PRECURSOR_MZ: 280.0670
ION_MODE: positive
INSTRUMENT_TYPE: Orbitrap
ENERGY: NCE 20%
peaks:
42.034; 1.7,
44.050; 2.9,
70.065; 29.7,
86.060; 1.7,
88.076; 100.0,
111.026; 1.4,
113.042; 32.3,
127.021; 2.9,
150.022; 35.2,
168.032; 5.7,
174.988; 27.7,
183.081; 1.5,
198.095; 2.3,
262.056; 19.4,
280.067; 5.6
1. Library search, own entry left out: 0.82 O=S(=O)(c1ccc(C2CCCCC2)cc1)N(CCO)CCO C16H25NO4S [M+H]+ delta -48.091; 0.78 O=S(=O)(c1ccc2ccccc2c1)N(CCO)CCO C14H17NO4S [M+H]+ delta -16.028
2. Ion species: [M+H]+
3. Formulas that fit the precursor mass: C10H17NO4S2 (-0.6 ppm), C8H17ClF2NO3P (-1.9 ppm), C7H15F2NO6S (+3.3 ppm), C16H7F2N3 (-3.9 ppm), C10H12ClF2N3O2 (+4.0 ppm); 19 CHNOPSFCl formulas within 5 ppm
4. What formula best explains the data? C10H17NO4S2
5. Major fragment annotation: 150.022 C4H8NO3S+, 113.042 C6H9S+, 88.076 C4H10NO+
6. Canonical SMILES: Cc1cc(S(=O)(=O)N(CCO)CCO)sc1C
